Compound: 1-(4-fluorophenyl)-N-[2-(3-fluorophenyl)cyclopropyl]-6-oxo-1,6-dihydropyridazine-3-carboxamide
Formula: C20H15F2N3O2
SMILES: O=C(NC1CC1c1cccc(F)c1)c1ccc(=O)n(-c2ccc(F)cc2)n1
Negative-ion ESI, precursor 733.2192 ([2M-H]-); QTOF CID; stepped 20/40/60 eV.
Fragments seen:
110.0400(2)  189.0470(100)[C10H6FN2O-]  202.0675(5)  219.0627(3)  245.0516(4)
CCS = 257.6
